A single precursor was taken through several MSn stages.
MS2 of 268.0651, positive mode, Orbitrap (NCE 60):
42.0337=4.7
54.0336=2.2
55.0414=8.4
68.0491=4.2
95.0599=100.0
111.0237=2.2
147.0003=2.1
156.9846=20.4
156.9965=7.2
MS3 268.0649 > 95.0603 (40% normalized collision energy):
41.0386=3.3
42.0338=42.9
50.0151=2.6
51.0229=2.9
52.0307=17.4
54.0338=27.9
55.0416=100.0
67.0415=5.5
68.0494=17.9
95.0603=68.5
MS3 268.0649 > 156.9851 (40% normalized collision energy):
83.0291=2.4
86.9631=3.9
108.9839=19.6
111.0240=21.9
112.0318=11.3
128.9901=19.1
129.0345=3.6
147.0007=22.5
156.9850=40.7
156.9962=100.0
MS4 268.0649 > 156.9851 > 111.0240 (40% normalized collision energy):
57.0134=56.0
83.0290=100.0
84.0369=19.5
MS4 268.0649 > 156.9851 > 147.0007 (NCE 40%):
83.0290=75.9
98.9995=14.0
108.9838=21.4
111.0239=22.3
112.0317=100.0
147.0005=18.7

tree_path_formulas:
C12H12ClFN3O+ -(C7H5ClFNO)-> C5H7N2+
C12H12ClFN3O+ -(C5H9N3)-> C7H3ClFO+
- What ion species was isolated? [M+H]+
- Elemental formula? C12H11ClFN3O
- Output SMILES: Cn1ccc(CNC(=O)c2ccc(F)cc2Cl)n1
